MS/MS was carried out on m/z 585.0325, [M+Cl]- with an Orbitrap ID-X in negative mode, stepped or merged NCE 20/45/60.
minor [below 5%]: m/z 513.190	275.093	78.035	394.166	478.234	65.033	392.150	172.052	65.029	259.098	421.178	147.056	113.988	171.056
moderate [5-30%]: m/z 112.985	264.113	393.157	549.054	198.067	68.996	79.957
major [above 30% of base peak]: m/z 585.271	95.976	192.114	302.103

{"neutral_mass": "550.0634", "precursor_ion": "C21H23BrClN6O5S-", "fragments": "549.054 C21H22BrN6O5S-, 198.067 C11H8N3O-, 192.114 C10H14N3O-, 95.976 H2NO3S-, 79.957 O3S-", "neutral_losses": "ClH (hydrogen chloride) to 549.054", "diagnostic_ions": "79.957 = SO3 radical anion", "formula": "C21H23BrN6O5S", "rdbe": "13", "groups": "ketone, alcohol, sulfonamide, benzene ring, pyrazole, pyrimidine, aryl bromide", "smiles": "N(c1ncncc1C(=O)c1ccn(Cc2cccc(Br)c2)n1)C1CC(O)C(COS(N)(=O)=O)C1"}
